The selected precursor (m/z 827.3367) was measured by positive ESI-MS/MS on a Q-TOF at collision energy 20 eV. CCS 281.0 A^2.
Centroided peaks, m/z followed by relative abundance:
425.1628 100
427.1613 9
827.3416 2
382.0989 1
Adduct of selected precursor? [2M+Na]+
Composition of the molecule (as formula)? C20H26N4O3S
Precursor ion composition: C40H52N8NaO6S2+
